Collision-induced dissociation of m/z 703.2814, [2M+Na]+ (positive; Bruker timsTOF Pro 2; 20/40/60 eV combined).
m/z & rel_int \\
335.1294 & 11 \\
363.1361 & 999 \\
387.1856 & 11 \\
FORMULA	C14H18F2N6O2
